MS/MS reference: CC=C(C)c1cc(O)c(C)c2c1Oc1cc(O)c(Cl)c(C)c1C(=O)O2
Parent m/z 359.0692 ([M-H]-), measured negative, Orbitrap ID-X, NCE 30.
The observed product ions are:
| m/e | abundance |
| --- | --- |
| 155.9981 | 5.5 |
| 157.0059 | 8.1 |
| 175.0760 | 3.6 |
| 182.9850 | 7.1 |
| 209.0005 | 7.0 |
| 235.1118 | 2.2 |
| 251.1066 | 4.3 |
| 255.1016 | 4.7 |
| 260.0233 | 7.9 |
| 267.1017 | 11.6 |
| 279.1013 | 17.2 |
| 283.0963 | 3.0 |
| 295.0962 | 15.8 |
| 300.0546 | 21.7 |
| 302.0340 | 3.5 |
| 303.0415 | 100.0 |
| 315.0779 | 85.4 |
| 323.0908 | 11.4 |
| 344.0440 | 2.4 |
| 359.0673 | 56.7 |
